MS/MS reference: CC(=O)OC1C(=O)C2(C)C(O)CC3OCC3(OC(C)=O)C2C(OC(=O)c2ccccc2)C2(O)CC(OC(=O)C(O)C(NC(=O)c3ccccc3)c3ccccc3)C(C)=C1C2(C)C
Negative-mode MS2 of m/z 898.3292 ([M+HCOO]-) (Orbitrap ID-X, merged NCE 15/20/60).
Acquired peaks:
121.0288:100 525.2114:23 319.1540:19 373.1644:7 165.0912:4 361.1647:4 403.1745:3 97.0288:2
